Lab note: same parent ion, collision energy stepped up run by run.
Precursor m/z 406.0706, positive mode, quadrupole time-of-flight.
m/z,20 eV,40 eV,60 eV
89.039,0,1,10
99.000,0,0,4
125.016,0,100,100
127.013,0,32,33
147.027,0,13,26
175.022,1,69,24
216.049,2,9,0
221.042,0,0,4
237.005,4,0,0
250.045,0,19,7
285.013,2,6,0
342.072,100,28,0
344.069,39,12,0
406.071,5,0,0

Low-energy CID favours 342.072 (C19H17ClNOS+), whereas high-energy CID favours 125.016 (C7H6Cl+).
{"adduct": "[M+H]+", "formula": "C20H20ClNO2S2", "smiles": "CCN(Cc1cccc(Cl)c1)C(=O)c1sc2ccccc2c1CS(C)=O", "name": "N-[(3-chlorophenyl)methyl]-N-ethyl-3-(methanesulfinylmethyl)-1-benzothiophene-2-carboxamide"}
